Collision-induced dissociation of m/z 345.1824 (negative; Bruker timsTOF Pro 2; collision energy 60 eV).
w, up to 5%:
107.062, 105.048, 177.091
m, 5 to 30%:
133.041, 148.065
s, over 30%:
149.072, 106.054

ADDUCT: [M-H]-
CANDIDATE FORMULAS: C19H26N2O4 (+1.2 ppm), C16H30ClF3O2 (+3.0 ppm), C9H28Cl2N10 (+6.2 ppm); 39 CHNOPSFCl formulas within 10 ppm
FORMULA: C19H26N2O4
PRECURSOR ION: C19H25N2O4-
SMILES: CC(=O)Nc1ccc(NC(=O)C(C)(CC(=O)O)C2CCCCC2)cc1
